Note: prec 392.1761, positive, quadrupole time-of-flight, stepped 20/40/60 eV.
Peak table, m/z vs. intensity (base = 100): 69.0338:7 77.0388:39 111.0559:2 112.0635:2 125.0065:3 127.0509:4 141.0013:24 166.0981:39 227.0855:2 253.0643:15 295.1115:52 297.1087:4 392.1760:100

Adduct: [M+H]+
Formula: C18H25N5O3S
Smiles: Cc1nc(C)n(CC(C)C(=O)N2CCN(S(=O)(=O)c3ccccc3)CC2)n1
